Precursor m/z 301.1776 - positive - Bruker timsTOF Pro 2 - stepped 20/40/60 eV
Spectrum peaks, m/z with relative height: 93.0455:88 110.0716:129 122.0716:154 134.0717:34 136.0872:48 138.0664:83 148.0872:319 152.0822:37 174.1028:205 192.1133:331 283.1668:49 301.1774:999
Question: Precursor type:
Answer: [M+H]+
Question: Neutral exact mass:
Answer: 300.1699
Question: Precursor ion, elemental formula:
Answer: C15H21N6O+
Question: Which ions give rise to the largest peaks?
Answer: 192.1133 C10H14N3O+, 174.1028 C10H12N3+, 148.0872 C8H10N3+, 122.0716 C6H8N3+, 110.0716 C5H8N3+
Question: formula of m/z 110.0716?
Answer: C5H8N3+
Question: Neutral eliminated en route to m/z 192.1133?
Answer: C5H7N3
Question: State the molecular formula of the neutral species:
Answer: C15H20N6O
Question: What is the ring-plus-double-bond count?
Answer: 9
Question: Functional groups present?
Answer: pyrimidine
Question: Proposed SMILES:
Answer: c1cc(C)nc(NCC2CCC(c3nc(C4CC4)n[nH]3)O2)n1
Question: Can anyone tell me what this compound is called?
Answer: N-{[(2R,5S)-5-(3-cyclopropyl-1H-1,2,4-triazol-5-yl)oxolan-2-yl]methyl}-4-methylpyrimidin-2-amine
